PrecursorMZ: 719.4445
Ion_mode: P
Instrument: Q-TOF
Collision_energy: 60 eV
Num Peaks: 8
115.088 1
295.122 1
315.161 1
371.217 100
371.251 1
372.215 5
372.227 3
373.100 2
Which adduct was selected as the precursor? [2M+Na]+. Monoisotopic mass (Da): 348.2274. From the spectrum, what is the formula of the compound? C17H28N6O2. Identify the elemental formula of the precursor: C34H56N12NaO4+. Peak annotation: 371.217 C17H28N6NaO2+. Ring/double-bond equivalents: 7. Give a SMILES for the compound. CN(CC(=O)NC(C)(C)C)C(=O)CN1CCN(c2cnccn2)CC1.
